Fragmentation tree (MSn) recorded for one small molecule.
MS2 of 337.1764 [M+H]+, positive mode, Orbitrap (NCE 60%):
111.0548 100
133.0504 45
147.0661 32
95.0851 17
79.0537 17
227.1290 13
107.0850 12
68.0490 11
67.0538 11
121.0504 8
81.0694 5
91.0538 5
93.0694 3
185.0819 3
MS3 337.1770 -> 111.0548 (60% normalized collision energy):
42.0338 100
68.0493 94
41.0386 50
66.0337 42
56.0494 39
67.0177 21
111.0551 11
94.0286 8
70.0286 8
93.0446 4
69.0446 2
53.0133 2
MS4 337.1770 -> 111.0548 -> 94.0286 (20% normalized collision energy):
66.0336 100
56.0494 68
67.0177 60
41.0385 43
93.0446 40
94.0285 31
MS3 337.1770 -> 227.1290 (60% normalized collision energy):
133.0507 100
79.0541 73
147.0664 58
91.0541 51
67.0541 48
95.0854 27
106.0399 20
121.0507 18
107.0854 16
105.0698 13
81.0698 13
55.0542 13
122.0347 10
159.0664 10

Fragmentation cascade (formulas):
C18H21N6O+ -(C13H14N4)-> C5H7N2O+ -(H3N)-> C5H4NO+
C18H21N6O+ -(C5H6N2O)-> C13H15N4+
{"formula": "C18H20N6O", "name": "2-(3a-{[(4-methylpyrimidin-2-yl)oxy]methyl}-octahydrocyclopenta[c]pyrrol-2-yl)pyrimidine-4-carbonitrile", "smiles": "Cc1ccnc(OCC23CCCC2CN(c2nccc(C#N)n2)C3)n1"}
